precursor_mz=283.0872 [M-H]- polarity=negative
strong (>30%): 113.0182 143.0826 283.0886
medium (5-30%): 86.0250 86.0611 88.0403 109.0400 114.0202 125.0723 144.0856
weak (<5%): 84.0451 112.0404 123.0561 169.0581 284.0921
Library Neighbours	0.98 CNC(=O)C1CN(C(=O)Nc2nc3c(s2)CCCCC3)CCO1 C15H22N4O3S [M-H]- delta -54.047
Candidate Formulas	C11H22ClO4P (+0.2 ppm), C11H16N4O3S (+0.6 ppm), C9H18F2N4S2 (+1.3 ppm), C10H18ClFN2O4 (+2.0 ppm), C8H18Cl2N6O (+9.0 ppm); 34 CHNOPSFCl formulas within 10 ppm
Formula	C11H16N4O3S
Fragments	143.0826 C6H11N2O2-, 125.0723 C6H9N2O-, 113.0182 C4H5N2S-, 112.0404 C5H6NO2-, 109.0400 C5H5N2O-, 88.0403 C3H6NO2-, 86.0611 C4H8NO-, 86.0250 C3H4NO2-
Smiles	CNC(=O)C1CN(C(=O)Nc2nc(C)cs2)CCO1
Instrument	Bruker timsTOF Pro 2
Collision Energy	20/40/60 eV combined
Ccs	163.1
